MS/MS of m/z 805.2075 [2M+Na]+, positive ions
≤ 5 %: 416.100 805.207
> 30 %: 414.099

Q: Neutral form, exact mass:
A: 391.1090
Q: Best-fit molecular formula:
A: C19H21NO6S
Q: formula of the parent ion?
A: C38H42N2NaO12S2+
Q: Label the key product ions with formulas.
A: 414.099 C19H21NNaO6S+
Q: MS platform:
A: Bruker timsTOF Pro 2
Q: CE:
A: 20 eV
Q: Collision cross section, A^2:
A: 272.5
